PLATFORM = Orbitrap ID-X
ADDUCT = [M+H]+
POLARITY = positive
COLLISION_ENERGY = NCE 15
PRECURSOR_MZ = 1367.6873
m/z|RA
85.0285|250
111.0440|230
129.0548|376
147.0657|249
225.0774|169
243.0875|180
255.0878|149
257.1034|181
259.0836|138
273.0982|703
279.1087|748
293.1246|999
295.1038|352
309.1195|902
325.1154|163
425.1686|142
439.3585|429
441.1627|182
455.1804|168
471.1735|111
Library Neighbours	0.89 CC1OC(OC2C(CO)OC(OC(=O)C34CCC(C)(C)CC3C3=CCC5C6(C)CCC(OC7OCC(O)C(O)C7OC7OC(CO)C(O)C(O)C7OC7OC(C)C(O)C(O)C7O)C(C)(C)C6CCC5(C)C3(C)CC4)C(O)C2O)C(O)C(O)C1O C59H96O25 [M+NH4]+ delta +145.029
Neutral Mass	1366.6769
Formula	C65H106O30
Fragments	309.1195 C12H21O9+, 293.1246 C12H21O8+, 279.1087 C11H19O8+, 273.0982 C12H17O7+, 129.0548 C6H9O3+
Class	Lipids and lipid-like molecules > Prenol lipids
Name	Raddeanoside R8
Smiles	CC1OC(OC2C(CO)OC(OCC3OC(OC(=O)C45CCC(C)(C)CC4C4=CCC6C7(C)CCC(OC8OCC(O)C(O)C8OC8OC(CO)C(O)C(O)C8OC8OC(C)C(O)C(O)C8O)C(C)(C)C7CCC6(C)C4(C)CC5)C(O)C(O)C3O)C(O)C2O)C(O)C(O)C1O
